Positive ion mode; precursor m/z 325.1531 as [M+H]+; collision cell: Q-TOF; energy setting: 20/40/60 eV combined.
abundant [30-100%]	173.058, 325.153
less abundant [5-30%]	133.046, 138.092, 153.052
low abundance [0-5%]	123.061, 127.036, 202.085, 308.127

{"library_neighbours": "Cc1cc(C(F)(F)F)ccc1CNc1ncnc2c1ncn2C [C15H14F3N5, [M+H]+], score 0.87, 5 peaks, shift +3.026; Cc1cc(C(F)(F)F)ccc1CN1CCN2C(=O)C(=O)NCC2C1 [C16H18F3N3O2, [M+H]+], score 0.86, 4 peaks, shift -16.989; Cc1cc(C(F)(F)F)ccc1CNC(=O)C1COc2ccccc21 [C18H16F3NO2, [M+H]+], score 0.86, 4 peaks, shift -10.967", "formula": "C17H19F3N2O", "fragments": "173.058 C9H8F3+; 138.092 C8H12NO+", "smiles": "Cc1cc(C(F)(F)F)ccc1CNCc1noc2c1CCCC2"}
